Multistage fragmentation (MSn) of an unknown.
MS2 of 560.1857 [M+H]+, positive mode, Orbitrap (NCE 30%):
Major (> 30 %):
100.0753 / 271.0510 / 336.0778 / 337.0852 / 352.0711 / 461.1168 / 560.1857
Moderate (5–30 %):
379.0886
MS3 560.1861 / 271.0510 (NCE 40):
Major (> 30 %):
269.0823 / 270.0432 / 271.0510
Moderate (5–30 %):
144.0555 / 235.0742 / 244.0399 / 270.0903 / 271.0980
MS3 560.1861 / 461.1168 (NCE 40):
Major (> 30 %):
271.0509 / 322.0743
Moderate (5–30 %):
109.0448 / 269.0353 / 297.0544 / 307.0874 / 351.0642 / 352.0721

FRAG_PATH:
C30H28ClFN5O3+, minus C2H10FNO2 gives C28H18ClN4O+
{"formula": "C30H27ClFN5O3", "name": "Epertinib", "smiles": "CC#CC(=NOCC1COCCN1)c1ccc2ncnc(Nc3ccc(OCc4cccc(F)c4)c(Cl)c3)c2c1"}
